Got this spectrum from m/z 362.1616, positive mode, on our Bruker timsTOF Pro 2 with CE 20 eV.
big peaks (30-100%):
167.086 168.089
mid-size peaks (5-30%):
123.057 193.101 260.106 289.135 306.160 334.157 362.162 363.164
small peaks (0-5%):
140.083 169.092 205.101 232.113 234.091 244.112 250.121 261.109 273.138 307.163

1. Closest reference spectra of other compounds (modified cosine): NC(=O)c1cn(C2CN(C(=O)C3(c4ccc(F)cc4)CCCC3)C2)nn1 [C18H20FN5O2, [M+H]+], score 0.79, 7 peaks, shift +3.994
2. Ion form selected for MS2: [M+H]+
3. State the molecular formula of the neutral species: C20H19N5O2
4. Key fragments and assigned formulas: 234.091 C16H12NO+, 232.113 C17H14N+, 167.086 C13H11+
5. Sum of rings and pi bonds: 14
6. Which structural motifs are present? amide, benzene ring
7. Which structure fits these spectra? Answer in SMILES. NC(=O)c1cn(C2CN(C(=O)C(c3ccccc3)c3ccccc3)C2)nn1
8. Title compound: 1-[1-(2,2-diphenylacetyl)azetidin-3-yl]-1H-1,2,3-triazole-4-carboxamide
